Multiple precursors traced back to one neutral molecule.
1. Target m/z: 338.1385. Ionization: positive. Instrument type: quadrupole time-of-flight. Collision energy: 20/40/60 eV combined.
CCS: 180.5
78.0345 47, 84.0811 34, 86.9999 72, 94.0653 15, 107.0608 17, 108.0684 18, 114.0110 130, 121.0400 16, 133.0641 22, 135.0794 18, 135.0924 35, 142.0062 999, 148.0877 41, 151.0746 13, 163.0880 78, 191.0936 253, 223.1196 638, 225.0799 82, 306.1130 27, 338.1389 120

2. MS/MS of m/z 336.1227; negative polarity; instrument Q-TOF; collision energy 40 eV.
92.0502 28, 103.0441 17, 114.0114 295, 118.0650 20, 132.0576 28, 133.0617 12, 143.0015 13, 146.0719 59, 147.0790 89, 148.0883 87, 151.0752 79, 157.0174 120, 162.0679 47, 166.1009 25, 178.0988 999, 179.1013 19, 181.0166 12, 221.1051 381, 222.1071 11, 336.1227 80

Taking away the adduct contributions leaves 337.1312 from 338.1385 as [M+H]+, 337.1300 from 336.1227 as [M-H]-.
- Molecular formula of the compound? C15H20ClN5O2
- For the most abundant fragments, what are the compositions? from the [M-H]- precursor, 221.1051 C10H13N4O2-, 178.0988 C9H12N3O-, 157.0174 C6H6ClN2O-, 148.0883 C8H10N3-, 114.0114 C5H5ClN-
- Please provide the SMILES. COCc1n[nH]c(C2CCCCN2C(=O)c2cc(Cl)cn2C)n1
